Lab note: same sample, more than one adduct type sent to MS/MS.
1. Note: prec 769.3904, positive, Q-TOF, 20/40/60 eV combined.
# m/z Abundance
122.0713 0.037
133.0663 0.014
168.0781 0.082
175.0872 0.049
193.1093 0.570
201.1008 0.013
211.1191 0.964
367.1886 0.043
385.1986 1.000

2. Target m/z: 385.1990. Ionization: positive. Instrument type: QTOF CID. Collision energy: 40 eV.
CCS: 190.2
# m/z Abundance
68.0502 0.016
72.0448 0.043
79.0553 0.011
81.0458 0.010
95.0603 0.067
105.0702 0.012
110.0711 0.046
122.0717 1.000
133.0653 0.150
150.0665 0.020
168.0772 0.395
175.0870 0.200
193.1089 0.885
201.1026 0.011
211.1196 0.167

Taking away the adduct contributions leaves 384.1916 from 769.3904 as [2M+H]+, 384.1917 from 385.1990 as [M+H]+.
Molecular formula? C19H24N6O3
Annotate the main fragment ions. from the [2M+H]+ precursor, 385.1986 C19H25N6O3+; 211.1191 C9H15N4O2+; 193.1093 C9H13N4O+; 175.0872 C10H11N2O+; 168.0781 C7H10N3O2+
Structure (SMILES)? Cc1ccc(-c2nnc(C(C)Nc3cnn(CC(=O)NCCO)c3)o2)cc1C
